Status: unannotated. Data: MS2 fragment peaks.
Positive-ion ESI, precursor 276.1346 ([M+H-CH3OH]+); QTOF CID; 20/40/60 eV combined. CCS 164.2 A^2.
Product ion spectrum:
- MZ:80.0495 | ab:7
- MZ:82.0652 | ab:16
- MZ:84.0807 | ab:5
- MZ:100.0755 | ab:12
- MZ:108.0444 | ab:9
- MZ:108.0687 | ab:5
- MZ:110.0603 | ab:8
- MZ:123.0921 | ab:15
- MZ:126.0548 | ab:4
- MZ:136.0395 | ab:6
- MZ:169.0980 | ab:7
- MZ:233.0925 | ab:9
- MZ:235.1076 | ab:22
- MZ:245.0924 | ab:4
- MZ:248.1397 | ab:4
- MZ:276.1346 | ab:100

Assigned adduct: [M+H-CH3OH]+. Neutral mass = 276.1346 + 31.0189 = 307.1535 Da.
Mass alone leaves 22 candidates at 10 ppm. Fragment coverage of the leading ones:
C15H21N3O4 +1.1 ppm, 95%
C13H23F2N3OS +1.8 ppm, 62%
C12H22FN3O5 -2.6 ppm, 66%
C10H22ClN7O2 +3.9 ppm, 80%
C9H22N7O3P +4.4 ppm, 88%
Best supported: C15H21N3O4, mass error +1.1 ppm, RDBE 7.
Sub-formulas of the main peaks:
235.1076 C12H15N2O3+, loss of C2H3N
233.0925 C12H13N2O3+, loss of C2H5N
169.0980 C8H13N2O2+, loss of C6H5NO
123.0921 C7H11N2+, loss of C7H7NO3
110.0603 C6H8NO+, loss of C8H10N2O2
108.0444 C6H6NO+, loss of C8H12N2O2
100.0755 C5H10NO+, loss of C9H8N2O2
82.0652 C5H8N+, loss of C9H10N2O3
80.0495 C5H6N+, loss of C9H12N2O3
Here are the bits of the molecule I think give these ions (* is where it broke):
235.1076 *OCC1(*)CCCN1C(=O)c1cc(C2CC2)no1
169.0980 *N1CCCC1(COC)C(=O)NC
110.0603 *c1cc(C2CC2)no1
108.0444 *c1cc(C2CC2)no1
Solution: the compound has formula C15H21N3O4 and SMILES CNC(=O)C1(COC)CCCN1C(=O)c1cc(C2CC2)no1.
Positional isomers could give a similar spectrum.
